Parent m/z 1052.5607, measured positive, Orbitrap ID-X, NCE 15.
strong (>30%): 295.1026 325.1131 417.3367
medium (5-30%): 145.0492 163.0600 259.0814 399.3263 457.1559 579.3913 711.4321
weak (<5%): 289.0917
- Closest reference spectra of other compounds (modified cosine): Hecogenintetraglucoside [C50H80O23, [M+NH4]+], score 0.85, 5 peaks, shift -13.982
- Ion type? [M+NH4]+
- What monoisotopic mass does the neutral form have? 1034.5298
- Neutral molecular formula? C50H82O22
- Which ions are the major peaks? 579.3913 C33H55O8+, 417.3367 C27H45O3+, 399.3263 C27H43O2+
- Biosynthetic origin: Terpenoids > Steroids > Spirostane steroids
- Give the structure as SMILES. CC1CCC2(OC1)OC1CC3C4CCC5CC(OC6OC(CO)C(OC7OC(COC8OCC(O)C(O)C8O)C(OC8OC(CO)C(O)C(O)C8O)C(O)C7O)C(O)C6O)CCC5(C)C4CCC3(C)C1C2C
